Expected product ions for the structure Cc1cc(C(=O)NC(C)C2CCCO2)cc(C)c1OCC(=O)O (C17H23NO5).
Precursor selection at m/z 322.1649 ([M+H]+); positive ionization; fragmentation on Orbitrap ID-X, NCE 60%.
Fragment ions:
149.0594 999 C9H9O2+
207.0654 181 C11H11O4+
120.0567 110 C8H8O+
137.0594 98 C8H9O2+
91.0539 91 C7H7+
121.0645 84 C8H9O+
148.0517 77 C9H8O2+
93.0695 53 C7H9+
105.0696 40 C8H9+
95.0488 37 C6H7O+
103.0539 31 C8H7+
119.0489 23 C8H7O+
123.0802 21 C8H11O+
79.0538 21 C6H7+
